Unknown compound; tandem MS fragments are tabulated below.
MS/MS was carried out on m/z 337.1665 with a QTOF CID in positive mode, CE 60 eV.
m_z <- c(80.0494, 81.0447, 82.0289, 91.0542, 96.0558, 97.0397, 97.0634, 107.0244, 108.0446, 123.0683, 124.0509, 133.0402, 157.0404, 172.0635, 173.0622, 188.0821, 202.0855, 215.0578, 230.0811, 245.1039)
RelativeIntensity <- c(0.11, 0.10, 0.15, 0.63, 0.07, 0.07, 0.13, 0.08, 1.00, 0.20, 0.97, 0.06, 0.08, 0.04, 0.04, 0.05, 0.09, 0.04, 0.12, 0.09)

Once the [M+H]+ adduct is accounted for, M = 337.1665 - 1.0073 = 336.1592 Da.
We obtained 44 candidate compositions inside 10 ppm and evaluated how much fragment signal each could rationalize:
C16H21FN4O3 -1.6 ppm, 99%
C19H20N4O2 +1.8 ppm, 99%
C12H17FN10O +6.4 ppm, 98%
C16H24N4O2S -8.3 ppm, 99%
Fragment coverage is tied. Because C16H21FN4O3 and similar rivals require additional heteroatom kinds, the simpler C19H20N4O2 is chosen (+1.8 ppm; RDBE 12).
Candidate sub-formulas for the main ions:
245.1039 C12H13N4O2+, loss of toluene (C7H8)
230.0811 C11H10N4O2+, loss of C8H11
124.0509 C5H6N3O+, loss of C14H15NO
123.0683 C5H7N4+, loss of C14H14O2
107.0244 C5H3N2O+, loss of C14H18N2O
91.0542 C7H7+, loss of C12H14N4O2; benzyl/tropylium
81.0447 C4H5N2+, loss of C15H16N2O2
Fragmentation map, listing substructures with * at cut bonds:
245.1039 *N(C(=O)c1cnn(C)c1N)c1ccc(OC)cc1
124.0509 *C(=O)c1cnn(C)c1N
107.0244 *C(=O)c1cnn(C)c1*
91.0542 *Cc1ccccc1
Candidate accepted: COc1ccc(N(Cc2ccccc2)C(=O)c2cnn(C)c2N)cc1, C19H20N4O2.
